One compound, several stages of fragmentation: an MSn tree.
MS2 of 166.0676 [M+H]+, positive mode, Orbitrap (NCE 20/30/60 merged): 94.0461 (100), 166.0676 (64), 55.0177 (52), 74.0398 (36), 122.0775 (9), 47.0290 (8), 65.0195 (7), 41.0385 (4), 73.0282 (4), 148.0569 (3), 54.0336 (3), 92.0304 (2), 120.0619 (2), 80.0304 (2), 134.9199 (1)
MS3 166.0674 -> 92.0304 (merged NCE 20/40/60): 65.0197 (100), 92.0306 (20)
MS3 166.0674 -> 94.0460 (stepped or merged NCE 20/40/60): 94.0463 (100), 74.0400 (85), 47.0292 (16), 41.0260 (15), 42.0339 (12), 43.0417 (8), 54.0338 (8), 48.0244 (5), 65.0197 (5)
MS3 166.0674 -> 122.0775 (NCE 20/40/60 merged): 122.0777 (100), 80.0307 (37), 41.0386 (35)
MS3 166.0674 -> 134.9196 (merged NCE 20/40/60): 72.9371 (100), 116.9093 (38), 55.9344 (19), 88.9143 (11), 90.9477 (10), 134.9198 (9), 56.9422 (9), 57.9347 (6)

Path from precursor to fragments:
C6H10F2NO2+ -(C3H6O2)-> C3H4F2N+
C6H10F2NO2+ -(C3H4O2)-> C3H6F2N+
C6H10F2NO2+ -(CO2)-> C5H10F2N+
Formula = C6H9F2NO2
Smiles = FC(F)CN1CC(C(=O)O)C1
